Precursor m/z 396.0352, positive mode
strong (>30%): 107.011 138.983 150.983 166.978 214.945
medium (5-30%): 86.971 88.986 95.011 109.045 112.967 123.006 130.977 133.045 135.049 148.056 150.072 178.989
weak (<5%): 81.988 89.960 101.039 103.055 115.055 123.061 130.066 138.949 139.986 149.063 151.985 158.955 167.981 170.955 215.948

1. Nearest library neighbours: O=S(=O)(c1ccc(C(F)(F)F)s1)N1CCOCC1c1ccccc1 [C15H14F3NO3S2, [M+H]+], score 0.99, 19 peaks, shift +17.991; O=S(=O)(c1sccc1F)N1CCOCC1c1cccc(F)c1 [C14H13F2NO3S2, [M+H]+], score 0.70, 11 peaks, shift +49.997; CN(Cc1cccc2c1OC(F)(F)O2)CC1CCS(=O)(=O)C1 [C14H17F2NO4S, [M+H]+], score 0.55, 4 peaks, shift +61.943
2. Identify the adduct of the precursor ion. [M+H]+
3. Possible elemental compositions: C22H12Cl2FNO (-0.2 ppm), C15H13F4NO3S2 (+1.6 ppm), C11H13N3O11S (+2.1 ppm), C10H15Cl2N9S2 (+2.6 ppm); 206 CHNOPSFCl formulas within 10 ppm
4. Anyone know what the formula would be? C15H13F4NO3S2
5. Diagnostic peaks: 109.045 = fluorobenzyl
6. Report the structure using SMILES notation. O=S(=O)(c1ccc(C(F)(F)F)s1)N1CCOCC1c1cccc(F)c1
7. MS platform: Bruker timsTOF Pro 2
8. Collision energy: 60 eV
9. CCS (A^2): 171.8
